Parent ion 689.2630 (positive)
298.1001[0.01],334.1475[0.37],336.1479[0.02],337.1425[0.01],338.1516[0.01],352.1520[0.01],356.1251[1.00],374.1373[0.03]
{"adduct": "[2M+Na]+", "formula": "C21H19NO3", "smiles": "c1cccc2c(=O)cc(C(=O)N(Cc3ccc(C)cc3)C3CC3)oc12", "instrument": "Bruker timsTOF Pro 2", "collision_energy": "40 eV", "ccs": "249.4"}
